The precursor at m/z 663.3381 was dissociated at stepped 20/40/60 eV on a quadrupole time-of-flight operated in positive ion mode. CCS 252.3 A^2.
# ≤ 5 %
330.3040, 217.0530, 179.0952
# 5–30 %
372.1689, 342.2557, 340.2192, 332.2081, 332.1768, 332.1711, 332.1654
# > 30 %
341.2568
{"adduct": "[2M+H]+", "formula": "C16H21N5O3", "fragments": "332.1711 C16H22N5O3+", "groups": "amide; secondary amine; pyridine; pyrrolidine; pyrimidine", "smiles": "Cn1c(=O)c2cc(NC(=O)CCC3CCNC3)cnc2n(C)c1=O"}
